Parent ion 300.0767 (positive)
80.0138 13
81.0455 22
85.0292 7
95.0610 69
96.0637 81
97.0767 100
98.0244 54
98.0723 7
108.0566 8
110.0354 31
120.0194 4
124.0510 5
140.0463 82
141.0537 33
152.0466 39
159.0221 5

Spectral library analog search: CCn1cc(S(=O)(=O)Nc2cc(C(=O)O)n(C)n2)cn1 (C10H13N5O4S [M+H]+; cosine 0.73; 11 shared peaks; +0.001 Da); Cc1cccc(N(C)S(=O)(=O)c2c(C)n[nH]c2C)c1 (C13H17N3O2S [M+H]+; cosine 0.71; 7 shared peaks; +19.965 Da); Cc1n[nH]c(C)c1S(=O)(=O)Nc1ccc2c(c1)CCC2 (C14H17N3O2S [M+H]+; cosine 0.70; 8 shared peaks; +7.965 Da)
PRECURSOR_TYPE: [M+H]+
Mass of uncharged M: 299.0688
Candidate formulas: C10H13N5O4S (+2.0 ppm), C7H12ClF2N7O2 (-5.0 ppm), C13H15FNO4P (-9.5 ppm); 47 CHNOPSFCl formulas within 10 ppm
From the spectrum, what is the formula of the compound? C10H13N5O4S
Fragment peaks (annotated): 140.0463 C5H6N3O2+, 124.0510 C5H6N3O+, 110.0354 C4H4N3O+, 108.0566 C5H6N3+, 98.0723 C4H8N3+, 97.0767 C5H9N2+, 95.0610 C5H7N2+, 81.0455 C4H5N2+
What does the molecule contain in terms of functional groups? carboxylic acid, sulfonamide, pyrazole
Structure, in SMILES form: N(c1cc(C(=O)O)n(C)n1)S(=O)(=O)c1c(C)n[nH]c1C
Instrument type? Bruker timsTOF Pro 2
Which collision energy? 60 eV
CCS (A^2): 168.1
